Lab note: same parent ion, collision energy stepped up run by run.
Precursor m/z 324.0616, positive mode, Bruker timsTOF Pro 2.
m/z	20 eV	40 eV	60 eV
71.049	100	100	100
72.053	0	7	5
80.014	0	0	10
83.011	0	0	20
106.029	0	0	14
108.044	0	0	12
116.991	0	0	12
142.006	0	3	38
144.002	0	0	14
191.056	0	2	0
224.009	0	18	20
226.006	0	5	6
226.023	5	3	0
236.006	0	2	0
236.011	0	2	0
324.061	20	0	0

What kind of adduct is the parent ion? [M+H]+
Assign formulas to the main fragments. 224.009 C8H6ClF3NO+, 142.006 C6H5ClNO+, 108.044 C6H6NO+, 83.011 C2H2F3+, 71.049 C4H7O+
What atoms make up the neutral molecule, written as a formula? C13H13ClF3NO3
Structure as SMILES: O=C(Nc1ccc(OCC(F)(F)F)c(Cl)c1)C1CCCO1
Which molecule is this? N-[3-chloro-4-(2,2,2-trifluoroethoxy)phenyl]oxolane-2-carboxamide
